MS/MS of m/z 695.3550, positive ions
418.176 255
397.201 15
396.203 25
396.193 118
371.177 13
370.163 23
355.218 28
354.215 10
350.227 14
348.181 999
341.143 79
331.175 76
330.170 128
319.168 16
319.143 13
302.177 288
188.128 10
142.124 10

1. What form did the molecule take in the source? [2M+H]+
2. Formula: C19H25NO5
3. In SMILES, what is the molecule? c1cccc2c1C(C(=O)NC1(C(=O)O)CC(OCC)C1(C)C)CCO2
4. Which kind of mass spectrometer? Bruker timsTOF Pro 2
5. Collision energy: 40 eV
6. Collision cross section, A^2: 269.1
